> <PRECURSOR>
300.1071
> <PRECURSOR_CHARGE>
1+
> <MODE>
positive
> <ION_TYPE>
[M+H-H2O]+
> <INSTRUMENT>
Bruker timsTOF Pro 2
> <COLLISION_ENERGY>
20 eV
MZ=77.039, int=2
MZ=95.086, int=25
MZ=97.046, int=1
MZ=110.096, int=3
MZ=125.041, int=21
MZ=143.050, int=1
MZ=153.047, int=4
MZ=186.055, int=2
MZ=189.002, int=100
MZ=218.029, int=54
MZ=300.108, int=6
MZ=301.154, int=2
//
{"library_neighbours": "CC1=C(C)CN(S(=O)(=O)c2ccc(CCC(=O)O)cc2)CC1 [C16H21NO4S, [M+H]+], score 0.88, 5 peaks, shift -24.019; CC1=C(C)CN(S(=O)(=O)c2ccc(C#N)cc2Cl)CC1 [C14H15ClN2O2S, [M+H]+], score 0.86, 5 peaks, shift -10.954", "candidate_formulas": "C12H14F3N5O2 (+1.4 ppm), C14H20FNO4S (+2.1 ppm), C11H24FNO4S2 (-8.5 ppm); 47 CHNOPSFCl formulas within 10 ppm", "formula": "C14H20FNO4S", "fragments": "218.029 C8H9FNO3S+; 189.002 C7H6FO3S+; 95.086 C7H11+", "smiles": "COc1cc(S(=O)(=O)NCC2CCCCC2O)ccc1F"}
